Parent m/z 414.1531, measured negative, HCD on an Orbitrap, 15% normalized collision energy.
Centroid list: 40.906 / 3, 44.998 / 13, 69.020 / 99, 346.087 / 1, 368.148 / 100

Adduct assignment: [M+HCOO]-
State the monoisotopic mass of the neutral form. 369.1549
Give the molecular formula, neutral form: C17H19N7O3
Parent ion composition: C18H20N7O5-
Substructures: amide; lactam; benzene ring
Top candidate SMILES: CC12CCC(=O)N1c1ccccc1C(=O)N2CC(=O)NCCn1ncnn1
